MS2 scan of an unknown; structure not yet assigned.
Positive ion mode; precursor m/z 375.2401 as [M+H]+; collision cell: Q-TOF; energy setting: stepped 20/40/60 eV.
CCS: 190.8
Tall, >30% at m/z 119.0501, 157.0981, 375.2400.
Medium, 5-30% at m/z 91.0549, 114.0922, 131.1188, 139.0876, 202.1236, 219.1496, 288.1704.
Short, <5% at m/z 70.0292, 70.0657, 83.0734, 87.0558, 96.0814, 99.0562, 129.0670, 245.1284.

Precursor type [M+H]+; M(neutral) = 375.2401 - 1.0073 = 374.2328 Da.
Formula: C20H30N4O3, +2.8 ppm, RDBE 8 (one of 33 candidates at 10 ppm).
Assign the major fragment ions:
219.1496 C13H19N2O+, loss of C7H12N2O2
157.0981 C7H13N2O2+, loss of C13H18N2O
139.0876 C7H11N2O+, loss of C13H20N2O2
131.1188 C6H15N2O+, loss of C14H16N2O2
119.0501 C8H7O+, loss of C12H24N4O2
114.0922 C6H12NO+, loss of C14H19N3O2
91.0549 C7H7+, loss of C13H24N4O3
Pretty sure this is c1cc(C)ccc1C(=O)N1CCC(NC(=O)NCCN2CCC(O)C2)CC1 - formula checks out as C20H30N4O3.
